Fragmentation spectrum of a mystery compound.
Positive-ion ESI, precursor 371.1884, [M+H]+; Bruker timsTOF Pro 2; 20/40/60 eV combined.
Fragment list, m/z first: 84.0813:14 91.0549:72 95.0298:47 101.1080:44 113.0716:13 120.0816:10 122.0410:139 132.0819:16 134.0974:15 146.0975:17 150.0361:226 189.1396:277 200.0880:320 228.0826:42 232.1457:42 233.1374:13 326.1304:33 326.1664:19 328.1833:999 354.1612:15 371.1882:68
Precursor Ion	C20H24FN4O2+
Fragments	328.1833 C19H23FN3O+, 200.0880 C13H11FN+, 150.0361 C8H5FNO+
Neutral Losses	CHNO (isocyanic acid) to 328.1833
Formula	C20H23FN4O2
Rdbe	11
Name	4-{[(4-fluorophenyl)carbamoyl](phenyl)methyl}-1,4-diazepane-1-carboxamide
Smiles	C1CN(C(C(=O)Nc2ccc(F)cc2)c2ccccc2)CCCN1C(N)=O
